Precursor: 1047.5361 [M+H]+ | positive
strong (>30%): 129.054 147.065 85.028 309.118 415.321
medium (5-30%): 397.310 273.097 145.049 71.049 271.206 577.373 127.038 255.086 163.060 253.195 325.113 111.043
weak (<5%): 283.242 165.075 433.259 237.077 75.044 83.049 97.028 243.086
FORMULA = C51H82O22
FRAGMENTS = 147.065 C6H11O4+; 129.054 C6H9O3+; 85.028 C4H5O2+
SMILES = CC1CCC2(OC1)OC1CC3C4CC=C5CC(OC6OC(CO)C(OC7OC(CO)C(O)C(OC8OC(CO)C(O)C(O)C8O)C7O)C(O)C6OC6OC(C)C(O)C(O)C6O)CCC5(C)C4CCC3(C)C1C2C
NAME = Zingiberen newsaponin
REPORTED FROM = Balanites aegyptiaca, Dioscorea zingiberensis, Dioscorea villosa, Balanites roxburghii
INSTRUMENT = Orbitrap ID-X
COLLISION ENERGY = 20% (normalized)
